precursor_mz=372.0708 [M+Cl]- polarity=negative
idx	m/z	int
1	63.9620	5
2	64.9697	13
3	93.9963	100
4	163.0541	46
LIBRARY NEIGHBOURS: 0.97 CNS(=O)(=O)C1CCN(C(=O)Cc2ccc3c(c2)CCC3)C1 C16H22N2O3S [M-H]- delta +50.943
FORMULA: C11H17F2N5O3S
GROUPS: sulfonamide; urea; pyrrolidine; pyrazole
SMILES: CNS(=O)(=O)C1CCN(C(=O)Nc2cnn(C)c2C(F)F)C1
INSTRUMENT: Orbitrap ID-X
COLLISION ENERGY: NCE 60
